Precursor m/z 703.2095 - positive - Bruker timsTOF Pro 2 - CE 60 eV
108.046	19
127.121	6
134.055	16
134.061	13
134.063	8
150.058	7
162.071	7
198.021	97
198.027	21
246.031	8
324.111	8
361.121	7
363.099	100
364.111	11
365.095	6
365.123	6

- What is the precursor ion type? [2M+Na]+
- Mass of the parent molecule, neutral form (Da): 340.1093
- Molecular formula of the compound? C15H20N2O5S
- Which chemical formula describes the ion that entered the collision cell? C30H40N4NaO10S2+
- Canonical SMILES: c1cc(S(=O)(=O)N2CCCC2CCC(=O)O)ccc1NC(C)=O
- Name: 3-[1-(4-acetamidobenzenesulfonyl)pyrrolidin-2-yl]propanoic acid
